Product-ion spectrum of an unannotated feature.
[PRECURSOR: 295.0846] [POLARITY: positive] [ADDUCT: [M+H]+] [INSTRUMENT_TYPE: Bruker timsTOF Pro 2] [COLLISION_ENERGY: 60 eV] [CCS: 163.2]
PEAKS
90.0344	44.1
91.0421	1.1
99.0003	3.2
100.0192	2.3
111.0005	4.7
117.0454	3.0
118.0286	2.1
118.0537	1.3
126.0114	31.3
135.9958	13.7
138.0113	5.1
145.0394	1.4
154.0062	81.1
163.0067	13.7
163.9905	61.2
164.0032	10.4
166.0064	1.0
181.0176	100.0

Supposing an [M+H]+ ion, M works out to 295.0846 - 1.0073 = 294.0773 Da.
Formula: C14H15ClN2O3, +0.7 ppm, RDBE 8 (one of 49 candidates at 10 ppm).
Observed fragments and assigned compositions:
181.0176 C8H6ClN2O+, loss of C6H10O2
163.9905 C8H3ClNO+, loss of C6H13NO2
163.0067 C8H4ClN2+, loss of C6H12O3
117.0454 C7H5N2+, loss of C7H11ClO3
Substructures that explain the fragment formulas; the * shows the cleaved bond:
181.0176 *n1cnc2cccc(Cl)c2c1=O
Structure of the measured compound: 5-chloro-3-[(3-hydroxyoxan-3-yl)methyl]-3,4-dihydroquinazolin-4-one, C14H15ClN2O3, O=c1c2c(Cl)cccc2ncn1CC1(O)CCCOC1.
